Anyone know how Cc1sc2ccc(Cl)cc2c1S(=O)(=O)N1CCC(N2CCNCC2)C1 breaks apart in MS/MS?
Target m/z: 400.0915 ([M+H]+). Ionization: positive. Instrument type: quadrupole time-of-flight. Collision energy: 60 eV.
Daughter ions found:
82.0657[88] C5H8N+
85.0764[68] C4H9N2+
87.0915[86] C4H11N2+
96.0810[85] C6H10N+
97.0758[105] C5H9N2+
111.0920[57] C6H11N2+
113.1079[121] C6H13N2+
125.1078[227] C7H13N2+
133.0121[62] C8H5S+
134.0189[232]
142.9722[93]
145.0113[70] C9H5S+
146.0182[173] C9H6S+
168.9880[162] C8H6ClS+
180.9878[1000] C9H6ClS+
196.9828[993]
Ion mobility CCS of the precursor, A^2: 265.5
